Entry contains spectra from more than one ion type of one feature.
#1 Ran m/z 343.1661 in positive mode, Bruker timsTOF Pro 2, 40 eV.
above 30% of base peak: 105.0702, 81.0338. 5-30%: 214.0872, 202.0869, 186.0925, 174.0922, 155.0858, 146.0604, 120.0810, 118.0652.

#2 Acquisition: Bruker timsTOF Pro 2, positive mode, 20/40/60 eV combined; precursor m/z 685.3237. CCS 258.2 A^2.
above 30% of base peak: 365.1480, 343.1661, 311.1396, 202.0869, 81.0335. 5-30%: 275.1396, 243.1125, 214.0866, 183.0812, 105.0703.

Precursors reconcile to 342.1588 from 343.1661 as [M+H]+; 342.1582 from 685.3237 as [2M+H]+.
Question: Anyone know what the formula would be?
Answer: C19H22N2O4
Question: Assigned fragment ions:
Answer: from the [2M+H]+ precursor, 343.1661 C19H23N2O4+; 311.1396 C18H19N2O3+; 243.1125 C14H15N2O2+; 202.0869 C12H12NO2+; 81.0335 C5H5O+
Question: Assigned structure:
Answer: COCc1ccccc1CNC(=O)C1CC(=O)N(Cc2ccco2)C1
